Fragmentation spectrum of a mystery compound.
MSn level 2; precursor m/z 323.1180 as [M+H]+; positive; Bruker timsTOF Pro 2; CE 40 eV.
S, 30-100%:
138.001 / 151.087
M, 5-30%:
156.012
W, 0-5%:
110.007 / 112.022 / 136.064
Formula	C14H18N4O3S
Smiles	CC(C)c1cc(C(=O)NCCc2nc(C(=O)O)cs2)nn1C
Name	2-(2-{[1-methyl-5-(propan-2-yl)-1H-pyrazol-3-yl]formamido}ethyl)-1,3-thiazole-4-carboxylic acid
